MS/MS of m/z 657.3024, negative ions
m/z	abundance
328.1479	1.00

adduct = [2M-H]-
formula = C15H21F2N3O3
fragments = 328.1479 C15H20F2N3O3-
instrument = Bruker timsTOF Pro 2
collision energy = 20 eV
ccs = 258.7
